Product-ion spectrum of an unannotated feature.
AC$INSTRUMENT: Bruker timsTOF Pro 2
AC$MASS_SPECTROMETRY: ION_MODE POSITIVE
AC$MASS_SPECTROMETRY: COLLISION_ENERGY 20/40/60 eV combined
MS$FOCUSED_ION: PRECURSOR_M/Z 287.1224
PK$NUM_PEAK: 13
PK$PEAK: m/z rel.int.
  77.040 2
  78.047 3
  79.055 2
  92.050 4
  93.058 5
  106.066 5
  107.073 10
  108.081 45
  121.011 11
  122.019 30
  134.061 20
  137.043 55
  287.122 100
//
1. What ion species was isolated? [M+H]+
2. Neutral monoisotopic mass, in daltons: 286.1140
3. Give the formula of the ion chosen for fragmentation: C16H19N2OS+
4. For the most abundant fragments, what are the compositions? 137.043 C8H9S+, 122.019 C7H6S+, 108.081 C7H10N+
5. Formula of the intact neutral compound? C16H18N2OS
6. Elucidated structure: CSc1ccc(CNC(=O)Cc2ccncc2C)cc1
